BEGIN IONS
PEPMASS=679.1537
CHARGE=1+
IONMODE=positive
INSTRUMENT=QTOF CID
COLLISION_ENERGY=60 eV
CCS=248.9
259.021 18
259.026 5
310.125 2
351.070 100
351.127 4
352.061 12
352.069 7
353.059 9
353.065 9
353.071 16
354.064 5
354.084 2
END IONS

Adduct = [2M+Na]+
Formula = C16H16N4S2
Smiles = c1ccc(CCNc2nnc(SCc3ccccn3)s2)cc1
